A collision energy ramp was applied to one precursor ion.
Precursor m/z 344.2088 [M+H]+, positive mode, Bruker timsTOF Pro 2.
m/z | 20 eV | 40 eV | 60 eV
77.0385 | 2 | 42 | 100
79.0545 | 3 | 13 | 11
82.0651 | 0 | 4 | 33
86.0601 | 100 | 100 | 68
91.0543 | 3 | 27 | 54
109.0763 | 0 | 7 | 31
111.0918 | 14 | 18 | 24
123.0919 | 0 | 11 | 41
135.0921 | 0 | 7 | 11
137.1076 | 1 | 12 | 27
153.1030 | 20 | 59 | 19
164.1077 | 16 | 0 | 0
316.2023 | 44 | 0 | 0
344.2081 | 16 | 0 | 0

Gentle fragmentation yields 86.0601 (C4H8NO+) as the main ion, while stronger fragmentation makes 77.0385 (C6H5+) the main ion.
1. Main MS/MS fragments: 316.2023 C18H26N3O2+; 164.1077 C10H14NO+; 153.1030 C8H13N2O+; 137.1076 C8H13N2+; 135.0921 C8H11N2+; 123.0919 C7H11N2+; 111.0918 C6H11N2+; 109.0763 C6H9N2+
2. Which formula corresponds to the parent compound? C18H25N5O2
3. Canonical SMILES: C#CCCC1(CCC(=O)N2CCOCC2c2c(C)nn(C)c2C)N=N1
